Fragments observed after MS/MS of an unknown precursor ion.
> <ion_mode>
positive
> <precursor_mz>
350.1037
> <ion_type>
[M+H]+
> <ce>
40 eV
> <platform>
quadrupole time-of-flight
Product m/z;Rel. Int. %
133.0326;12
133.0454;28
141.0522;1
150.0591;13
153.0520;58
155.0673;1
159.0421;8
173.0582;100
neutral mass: 349.0959
precursor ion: C15H19F3NO3S+
fragments: 173.0582 C9H8F3+, 159.0421 C8H6F3+, 150.0591 C5H12NO2S+, 133.0326 C5H9O2S+
formula: C15H18F3NO3S
rdbe: 6
groups: amide, benzene ring, trifluoromethyl
smiles: O=C(CCc1cccc(C(F)(F)F)c1)NC1CCS(=O)(=O)CC1
